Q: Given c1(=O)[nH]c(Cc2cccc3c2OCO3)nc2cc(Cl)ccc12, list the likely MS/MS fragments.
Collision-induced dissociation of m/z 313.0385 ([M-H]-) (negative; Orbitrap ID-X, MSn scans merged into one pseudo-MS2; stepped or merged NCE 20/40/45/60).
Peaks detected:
<peaks>
64.019	0.08
132.045	0.45
267.033	0.45
282.020	0.06
283.028	0.26
285.043	0.41
295.028	0.21
313.039	1.00
</peaks>
